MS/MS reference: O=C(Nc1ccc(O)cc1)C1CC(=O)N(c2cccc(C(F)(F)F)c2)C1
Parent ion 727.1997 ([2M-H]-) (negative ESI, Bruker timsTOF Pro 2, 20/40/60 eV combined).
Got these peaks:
Big peaks (>30%) at m/z 190.051 [C10H8NO3-], 363.096 [C18H14F3N2O3-].
Small peaks (<5%) at m/z 134.025 [C7H4NO2-], 160.038 [C7H5F3N-].
Collision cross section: 261.0
